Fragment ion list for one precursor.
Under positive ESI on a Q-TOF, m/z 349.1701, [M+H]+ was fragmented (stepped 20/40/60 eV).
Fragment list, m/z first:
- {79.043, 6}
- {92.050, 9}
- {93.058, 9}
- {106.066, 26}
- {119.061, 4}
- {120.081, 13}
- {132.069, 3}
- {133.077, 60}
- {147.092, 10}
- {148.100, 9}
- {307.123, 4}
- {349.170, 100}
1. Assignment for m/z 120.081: C8H10N+
2. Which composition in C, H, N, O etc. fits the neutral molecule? C17H24N4O2S
3. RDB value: 8
4. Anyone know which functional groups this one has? sulfonamide; pyridine; pyrazole
5. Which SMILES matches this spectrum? n1cccc(CN(C2CC2)S(=O)(=O)c2c(C)nn(C(C)C)c2C)c1
6. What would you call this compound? N-cyclopropyl-3,5-dimethyl-1-(propan-2-yl)-N-[(pyridin-3-yl)methyl]-1H-pyrazole-4-sulfonamide
